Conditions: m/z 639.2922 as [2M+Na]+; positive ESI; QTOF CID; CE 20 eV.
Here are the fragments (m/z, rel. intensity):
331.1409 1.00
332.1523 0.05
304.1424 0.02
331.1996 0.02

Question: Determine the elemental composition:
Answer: C19H20N2O2
